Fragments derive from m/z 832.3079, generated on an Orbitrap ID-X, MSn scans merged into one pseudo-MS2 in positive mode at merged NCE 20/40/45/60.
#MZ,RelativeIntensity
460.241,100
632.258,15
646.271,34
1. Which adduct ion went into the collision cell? [M]+
2. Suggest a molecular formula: C47H50N3O7S2+
3. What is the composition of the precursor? C47H50N3O7S2+
4. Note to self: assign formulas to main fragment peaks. 632.258 C38H38N3O4S+
5. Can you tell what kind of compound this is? Benzenoids > Benzene and substituted derivatives
6. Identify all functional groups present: aniline nitrogen, sulfonic acid, benzene ring
7. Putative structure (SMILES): CCOc1ccc(Nc2ccc(C(=C3C=CC(=[N+](CC)Cc4cccc(S(=O)(=O)O)c4)C=C3C)c3ccc(N(CC)Cc4cccc(S(=O)(=O)O)c4)cc3C)cc2)cc1
